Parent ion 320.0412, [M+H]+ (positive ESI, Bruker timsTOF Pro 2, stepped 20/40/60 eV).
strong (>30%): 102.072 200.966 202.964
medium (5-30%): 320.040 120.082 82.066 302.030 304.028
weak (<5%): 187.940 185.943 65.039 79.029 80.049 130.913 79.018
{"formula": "C11H15BrFN3O2", "smiles": "CCc1n[nH]c(C(=O)N2CC(F)CC2CO)c1Br", "name": "[(2S,4S)-1-(4-bromo-3-ethyl-1H-pyrazole-5-carbonyl)-4-fluoropyrrolidin-2-yl]methanol"}
